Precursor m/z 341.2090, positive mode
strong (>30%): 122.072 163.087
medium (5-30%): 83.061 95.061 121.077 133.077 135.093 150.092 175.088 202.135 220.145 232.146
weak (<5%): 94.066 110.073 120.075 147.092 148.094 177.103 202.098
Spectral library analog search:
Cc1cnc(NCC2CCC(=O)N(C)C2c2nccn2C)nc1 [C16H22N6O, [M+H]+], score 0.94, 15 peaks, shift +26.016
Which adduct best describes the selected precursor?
[M+H]+
What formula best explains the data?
C18H24N6O
Determine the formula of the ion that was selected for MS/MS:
C18H25N6O+
Annotate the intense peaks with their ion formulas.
163.087 C9H11N2O+, 150.092 C9H12NO+, 135.093 C8H11N2+, 122.072 C6H8N3+, 121.077 C7H9N2+
Translate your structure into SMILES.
Cc1cc(NCC2CCC(=O)N(C3CC3)C2c2nccn2C)ncn1
Which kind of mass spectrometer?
Bruker timsTOF Pro 2
Collision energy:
40 eV
CCS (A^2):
185.3
